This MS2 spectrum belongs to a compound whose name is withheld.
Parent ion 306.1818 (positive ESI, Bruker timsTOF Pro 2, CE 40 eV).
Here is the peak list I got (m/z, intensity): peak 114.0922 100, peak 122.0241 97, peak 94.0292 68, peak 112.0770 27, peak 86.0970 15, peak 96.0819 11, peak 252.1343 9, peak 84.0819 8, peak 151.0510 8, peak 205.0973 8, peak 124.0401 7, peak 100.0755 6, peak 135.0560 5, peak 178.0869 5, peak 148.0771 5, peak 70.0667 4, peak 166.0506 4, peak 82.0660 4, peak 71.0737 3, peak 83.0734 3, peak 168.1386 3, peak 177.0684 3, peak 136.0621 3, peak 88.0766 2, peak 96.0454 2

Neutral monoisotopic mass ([M+H]+): 306.1818 - 1.0073 = 305.1745 Da
16 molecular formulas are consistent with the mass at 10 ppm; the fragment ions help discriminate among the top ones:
C16H23N3O3 +1.9 ppm, 99%
C11H24ClN7O +4.7 ppm, 80%
C9H20FN9O2 +7.0 ppm, 72%
Looks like C16H23N3O3 is the answer: fragments fit, +1.9 ppm, RDBE 7.
Key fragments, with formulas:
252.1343 C12H18N3O3+, loss of C4H6
122.0241 C6H4NO2+, loss of C10H20N2O
114.0922 C6H12NO+, loss of C10H12N2O2
112.0770 C6H10NO+, loss of C10H14N2O2
96.0819 C6H10N+, loss of C10H14N2O3
94.0292 C5H4NO+, loss of C11H20N2O2
86.0970 C5H12N+, loss of C11H12N2O3
The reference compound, CN1CCOC(CN(CC2CC2)C(=O)c2cncc(O)c2)C1, has the formula C16H23N3O3.
